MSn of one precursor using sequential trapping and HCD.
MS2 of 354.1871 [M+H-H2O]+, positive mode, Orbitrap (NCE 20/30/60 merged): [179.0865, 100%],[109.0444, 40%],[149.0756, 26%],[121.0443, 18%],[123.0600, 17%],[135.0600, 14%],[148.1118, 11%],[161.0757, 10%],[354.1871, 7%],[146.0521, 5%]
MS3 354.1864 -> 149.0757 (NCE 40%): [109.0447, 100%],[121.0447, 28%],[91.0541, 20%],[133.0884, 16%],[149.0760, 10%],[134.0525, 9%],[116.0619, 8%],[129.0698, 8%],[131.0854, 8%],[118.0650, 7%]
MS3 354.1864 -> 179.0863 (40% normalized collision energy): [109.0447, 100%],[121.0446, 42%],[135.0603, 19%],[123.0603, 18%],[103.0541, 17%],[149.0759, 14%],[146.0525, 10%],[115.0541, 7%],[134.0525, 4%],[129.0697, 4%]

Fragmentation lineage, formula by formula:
C22H25FNO2+ -(C12H15NO2)-> C10H10F+
C22H25FNO2+ -(C11H13NO)-> C11H12FO+
Predicted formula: C22H26FNO3. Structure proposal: Cc1cc(C)cc(C(O)CNC(=O)C2(c3ccc(F)cc3)CCOCC2)c1.
